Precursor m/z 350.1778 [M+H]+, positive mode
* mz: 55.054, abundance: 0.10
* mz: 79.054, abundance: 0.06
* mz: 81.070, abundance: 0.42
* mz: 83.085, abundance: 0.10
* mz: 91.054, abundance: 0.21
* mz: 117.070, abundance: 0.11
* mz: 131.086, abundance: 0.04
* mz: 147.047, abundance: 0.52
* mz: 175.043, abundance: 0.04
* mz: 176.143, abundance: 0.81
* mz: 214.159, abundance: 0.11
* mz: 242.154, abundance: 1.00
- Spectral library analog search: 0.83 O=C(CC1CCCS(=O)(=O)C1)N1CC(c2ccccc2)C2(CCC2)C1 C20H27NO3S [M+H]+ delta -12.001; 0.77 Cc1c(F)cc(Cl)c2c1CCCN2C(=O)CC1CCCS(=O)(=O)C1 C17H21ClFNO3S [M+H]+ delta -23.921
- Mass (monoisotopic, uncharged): 349.1712
- Possible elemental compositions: C16H25F2NO5 (+1.3 ppm), C19H27NO3S (-1.8 ppm), C19H24FNO4 (+4.5 ppm); 19 CHNOPSFCl formulas within 5 ppm
- What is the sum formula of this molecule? C19H27NO3S
- Fragmentation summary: 242.154 C16H20NO+; 214.159 C15H20N+; 176.143 C12H18N+; 147.047 C6H11O2S+; 117.070 C9H9+; 91.054 C7H7+; 81.070 C6H9+; 55.054 C4H7+
- Double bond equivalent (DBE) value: 7
- Propose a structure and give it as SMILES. O=C(CC1CCCS(=O)(=O)C1)N1CCC(Cc2ccccc2)CC1
- Name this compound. 3-[2-(4-benzylpiperidin-1-yl)-2-oxoethyl]-1lambda6-thiane-1,1-dione
- MS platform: Orbitrap ID-X
- CE: NCE 60
